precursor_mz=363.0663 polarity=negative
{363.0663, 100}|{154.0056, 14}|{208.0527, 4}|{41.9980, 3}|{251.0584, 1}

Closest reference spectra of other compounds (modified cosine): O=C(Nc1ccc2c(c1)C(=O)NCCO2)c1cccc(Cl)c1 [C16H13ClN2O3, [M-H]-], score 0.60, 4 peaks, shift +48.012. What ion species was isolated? [M-H]-. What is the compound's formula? C18H18Cl2N2O2. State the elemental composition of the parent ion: C18H17Cl2N2O2-. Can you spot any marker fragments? 41.9980 = cyanate. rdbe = 10. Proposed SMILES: c1cc(Cl)cc(C(=O)NCCCCNC(=O)c2cccc(Cl)c2)c1. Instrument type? Orbitrap ID-X. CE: 20% (normalized).
